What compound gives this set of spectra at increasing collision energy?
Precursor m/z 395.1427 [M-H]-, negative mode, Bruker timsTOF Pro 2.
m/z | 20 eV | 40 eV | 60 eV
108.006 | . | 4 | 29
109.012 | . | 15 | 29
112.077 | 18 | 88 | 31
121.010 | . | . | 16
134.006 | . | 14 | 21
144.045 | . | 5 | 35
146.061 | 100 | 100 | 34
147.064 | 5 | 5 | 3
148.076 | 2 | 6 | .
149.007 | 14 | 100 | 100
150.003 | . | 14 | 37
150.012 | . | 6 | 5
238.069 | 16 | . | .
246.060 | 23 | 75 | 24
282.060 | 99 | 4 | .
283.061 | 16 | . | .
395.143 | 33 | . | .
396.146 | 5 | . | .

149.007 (C8H5OS-) becomes the base peak at high energy, while 146.061 (C9H8NO-) holds that role at low energy.
fragments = 282.060 C16H12NO2S-; 246.060 C13H12NO2S-; 238.069 C15H12NS-; 150.003 C7H4NOS-; 149.007 C8H5OS-; 146.061 C9H8NO-; 144.045 C9H6NO-; 134.006 C7H4NS-
formula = C22H24N2O3S
smiles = N1(C(=O)CSc2ccccc2C(=O)NC2c3ccccc3CC2O)CCCC1
